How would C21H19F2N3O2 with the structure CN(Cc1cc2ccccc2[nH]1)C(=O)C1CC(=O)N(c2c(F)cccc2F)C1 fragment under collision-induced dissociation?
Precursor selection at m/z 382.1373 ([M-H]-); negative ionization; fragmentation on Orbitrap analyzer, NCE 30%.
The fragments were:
112.0399 999
124.0398 231
128.0312 271
159.0921 420
233.0725 252
253.0979 50
305.1087 27
